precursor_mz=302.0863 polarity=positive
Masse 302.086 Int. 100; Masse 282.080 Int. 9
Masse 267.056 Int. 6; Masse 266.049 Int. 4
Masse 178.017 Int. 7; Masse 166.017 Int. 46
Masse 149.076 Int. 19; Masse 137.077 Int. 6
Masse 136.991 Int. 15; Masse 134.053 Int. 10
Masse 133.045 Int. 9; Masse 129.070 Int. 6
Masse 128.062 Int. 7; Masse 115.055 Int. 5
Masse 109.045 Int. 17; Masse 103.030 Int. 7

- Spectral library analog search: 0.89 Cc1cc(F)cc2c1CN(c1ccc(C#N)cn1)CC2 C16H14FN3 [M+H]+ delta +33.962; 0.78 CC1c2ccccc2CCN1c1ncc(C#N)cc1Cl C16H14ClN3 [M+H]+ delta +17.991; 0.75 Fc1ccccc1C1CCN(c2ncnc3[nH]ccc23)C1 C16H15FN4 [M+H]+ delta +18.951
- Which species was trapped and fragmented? [M+H]+
- What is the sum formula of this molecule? C16H13ClFN3
- How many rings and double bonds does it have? 11
- Give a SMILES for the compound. c1c(F)cc2c(c1C)CN(c1ncc(C#N)cc1Cl)CC2
- Instrument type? Bruker timsTOF Pro 2
- CE: 20/40/60 eV combined
- Collision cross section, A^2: 169.4
